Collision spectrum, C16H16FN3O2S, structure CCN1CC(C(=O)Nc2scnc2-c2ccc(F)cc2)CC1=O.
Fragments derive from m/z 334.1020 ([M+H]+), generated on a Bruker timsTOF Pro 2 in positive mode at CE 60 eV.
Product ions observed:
**> 30 %** 124.0561 / 141.0172 / 168.0284 / 195.0390 [C9H8FN2S+]
**5–30 %** 84.0453 [C4H6NO+] / 134.0405 / 135.0487 / 136.0559 / 166.0124 / 194.0312 [C9H7FN2S+] / 221.0182 [C10H6FN2OS+] / 249.0508 [C12H10FN2OS+]
Collision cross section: 171.8
